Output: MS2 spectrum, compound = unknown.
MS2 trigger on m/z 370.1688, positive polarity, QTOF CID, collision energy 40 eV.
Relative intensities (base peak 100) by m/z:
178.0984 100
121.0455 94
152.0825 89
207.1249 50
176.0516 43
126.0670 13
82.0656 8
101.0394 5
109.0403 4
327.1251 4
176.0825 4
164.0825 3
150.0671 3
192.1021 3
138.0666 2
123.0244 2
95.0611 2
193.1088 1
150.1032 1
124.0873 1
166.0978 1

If [M+H]+ is correct, the neutral compound is 370.1688 - 1.0073 = 369.1615 Da.
10 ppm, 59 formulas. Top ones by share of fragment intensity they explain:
C17H25FN3O3P -0.6 ppm, 100%
C16H21F2N5O3 +0.8 ppm, 100%
C18H25ClFN3O2 -1.1 ppm, 100%
C19H20FN5O2 +3.8 ppm, 100%
The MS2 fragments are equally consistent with C19H20FN5O2 and with C16H21F2N5O3; C19H20FN5O2 is the formula (+3.8 ppm, RDBE 12).
Product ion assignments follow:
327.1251 C17H16FN4O2+, loss of C2H5N
176.0516 C10H7FNO+, loss of C9H14N4O
82.0656 C5H8N+, loss of C14H13FN4O2
Fragment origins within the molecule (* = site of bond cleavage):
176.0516 *Cc1ncc(-c2ccc(F)cc2)o1
Formula C19H20FN5O2 - structure COc1ccnc(N2CCN(Cc3ncc(-c4ccc(F)cc4)o3)CC2)n1.
